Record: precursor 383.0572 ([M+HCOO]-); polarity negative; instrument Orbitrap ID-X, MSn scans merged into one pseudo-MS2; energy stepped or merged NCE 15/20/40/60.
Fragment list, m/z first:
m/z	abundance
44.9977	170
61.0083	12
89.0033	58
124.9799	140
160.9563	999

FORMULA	C16H16Cl2N2O2
GROUPS	amide, benzene ring, pyridine, aryl chloride
SMILES	O=C(CCCOc1ccc(Cl)cc1Cl)NCc1ccncc1
